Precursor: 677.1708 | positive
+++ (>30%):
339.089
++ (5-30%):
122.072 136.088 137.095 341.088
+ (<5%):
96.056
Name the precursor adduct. [2M+H]+. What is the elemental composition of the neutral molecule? C15H13F3N4S. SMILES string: C1CC1n1c(C)nnc1CSc1ccc(C#N)c(C(F)(F)F)c1. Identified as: 4-{[(4-cyclopropyl-5-methyl-4H-1,2,4-triazol-3-yl)methyl]sulfanyl}-2-(trifluoromethyl)benzonitrile. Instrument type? Bruker timsTOF Pro 2. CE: stepped 20/40/60 eV. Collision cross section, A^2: 226.7.
